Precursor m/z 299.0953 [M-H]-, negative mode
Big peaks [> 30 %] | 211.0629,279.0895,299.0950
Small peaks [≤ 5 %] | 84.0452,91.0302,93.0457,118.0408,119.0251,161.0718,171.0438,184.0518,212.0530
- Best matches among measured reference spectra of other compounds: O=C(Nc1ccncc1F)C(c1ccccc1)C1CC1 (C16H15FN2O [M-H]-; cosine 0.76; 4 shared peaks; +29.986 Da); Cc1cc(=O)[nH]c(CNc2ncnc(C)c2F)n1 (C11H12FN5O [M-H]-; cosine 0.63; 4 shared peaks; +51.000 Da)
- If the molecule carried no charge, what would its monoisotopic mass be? 300.1023
- Empirical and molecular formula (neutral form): C15H13FN4O2
- Structure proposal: O=C(Nc1ccncc1F)c1ccnc(NC(=O)C2CC2)c1
- Which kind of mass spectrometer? Bruker timsTOF Pro 2
- CE: stepped 20/40/60 eV
- Collision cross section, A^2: 169.8
